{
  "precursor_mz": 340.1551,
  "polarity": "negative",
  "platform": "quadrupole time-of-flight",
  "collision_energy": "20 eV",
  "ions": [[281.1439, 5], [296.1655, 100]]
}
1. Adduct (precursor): [M-H]-
2. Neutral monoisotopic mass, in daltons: 341.1627
3. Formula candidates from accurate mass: C20H23NO4 (-1.0 ppm), C13H28NO7P (+6.0 ppm), C13H23ClF3N5 (+8.7 ppm); 42 CHNOPSFCl formulas within 10 ppm
4. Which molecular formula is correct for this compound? C20H23NO4
5. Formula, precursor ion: C20H22NO4-
6. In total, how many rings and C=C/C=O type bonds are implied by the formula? 10
7. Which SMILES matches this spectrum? CC(C)(C(=O)O)C(=O)NC(C)c1ccc(-c2ccccc2OC)cc1
